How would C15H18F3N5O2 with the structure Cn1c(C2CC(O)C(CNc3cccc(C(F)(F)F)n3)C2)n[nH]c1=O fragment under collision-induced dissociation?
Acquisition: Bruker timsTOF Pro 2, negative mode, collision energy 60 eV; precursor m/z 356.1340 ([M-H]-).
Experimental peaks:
strong (>30%): 161.0326 91.0302
medium (5-30%): 68.9958
CCS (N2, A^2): 192.7
